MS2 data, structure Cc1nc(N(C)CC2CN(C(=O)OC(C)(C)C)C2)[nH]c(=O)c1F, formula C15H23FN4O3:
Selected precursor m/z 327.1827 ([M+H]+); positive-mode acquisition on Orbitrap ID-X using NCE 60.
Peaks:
mz,intensity,formula
114.035,12,
141.046,3,C6H6FN2O+
153.046,3,C7H6FN2O+
170.072,100,C7H9FN3O+
210.104,4,C10H13FN3O+
227.130,22,C10H16FN4O+
253.110,4,C11H14FN4O2+
